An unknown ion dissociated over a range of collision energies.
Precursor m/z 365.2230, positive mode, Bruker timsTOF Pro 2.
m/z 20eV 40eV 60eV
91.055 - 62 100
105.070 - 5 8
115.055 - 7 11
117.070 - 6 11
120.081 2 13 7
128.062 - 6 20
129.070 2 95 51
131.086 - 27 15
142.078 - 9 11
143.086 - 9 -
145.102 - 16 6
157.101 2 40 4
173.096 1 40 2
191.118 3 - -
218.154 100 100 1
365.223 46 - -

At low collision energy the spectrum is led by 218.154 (C14H20NO+); at high energy, 91.055 (C7H7+) takes over.
Adduct	[M+H]+
Fragments	218.154 C14H20NO+; 173.096 C12H13O+; 157.101 C12H13+; 145.102 C11H13+; 142.078 C11H10+; 131.086 C10H11+; 129.070 C10H9+; 128.062 C10H8+
Formula	C23H28N2O2
Smiles	CC(NCC1(c2ccccc2)CCOCC1)C(=O)N1CCc2ccccc21
